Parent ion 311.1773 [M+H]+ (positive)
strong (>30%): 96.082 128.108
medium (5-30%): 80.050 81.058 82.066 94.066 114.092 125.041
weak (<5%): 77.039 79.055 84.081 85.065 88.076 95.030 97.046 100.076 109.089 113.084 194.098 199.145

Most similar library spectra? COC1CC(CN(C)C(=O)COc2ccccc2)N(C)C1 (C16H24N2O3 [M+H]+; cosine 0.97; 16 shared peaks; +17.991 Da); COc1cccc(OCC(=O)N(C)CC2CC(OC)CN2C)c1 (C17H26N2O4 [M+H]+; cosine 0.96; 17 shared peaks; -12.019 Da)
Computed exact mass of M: 310.1693
Give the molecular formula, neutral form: C16H23FN2O3
What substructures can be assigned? amide, methoxy, tertiary amine, benzene ring, pyrrolidine, aryl fluoride
SMILES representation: C1(OC)CC(CN(C)C(=O)COc2cccc(F)c2)N(C)C1
Identify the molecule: 2-(3-fluorophenoxy)-N-{[(2S,4S)-4-methoxy-1-methylpyrrolidin-2-yl]methyl}-N-methylacetamide
Instrument: Bruker timsTOF Pro 2
CE: 40 eV
CCS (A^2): 169.8
